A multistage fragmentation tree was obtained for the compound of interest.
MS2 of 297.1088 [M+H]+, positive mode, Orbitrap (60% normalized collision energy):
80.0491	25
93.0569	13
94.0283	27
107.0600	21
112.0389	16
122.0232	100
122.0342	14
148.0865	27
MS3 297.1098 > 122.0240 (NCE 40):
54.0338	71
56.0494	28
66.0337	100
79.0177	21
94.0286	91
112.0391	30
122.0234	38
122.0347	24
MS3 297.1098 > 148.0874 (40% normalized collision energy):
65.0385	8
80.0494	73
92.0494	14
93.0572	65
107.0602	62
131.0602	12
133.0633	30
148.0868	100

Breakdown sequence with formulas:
C14H13N6O2+ -(C8H9N5)-> C6H4NO2+
1. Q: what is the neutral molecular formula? C14H12N6O2
2. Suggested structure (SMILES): Cc1nnnn1-c1cccc(NC(=O)c2ccc(=O)[nH]c2)c1
